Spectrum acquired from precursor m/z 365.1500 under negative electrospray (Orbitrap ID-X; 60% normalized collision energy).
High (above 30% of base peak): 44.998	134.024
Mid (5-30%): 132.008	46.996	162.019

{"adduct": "[M+Cl]-", "formula": "C16H22N6O2", "rdbe": "9"}
